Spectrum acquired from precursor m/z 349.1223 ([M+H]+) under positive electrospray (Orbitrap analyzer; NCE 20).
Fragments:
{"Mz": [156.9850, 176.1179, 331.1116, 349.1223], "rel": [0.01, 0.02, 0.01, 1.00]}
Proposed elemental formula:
C17H18ClFN4O
Putative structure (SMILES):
Cc1cc(CNC(=O)c2ccc(F)cc2Cl)nc(N2CCCC2)n1
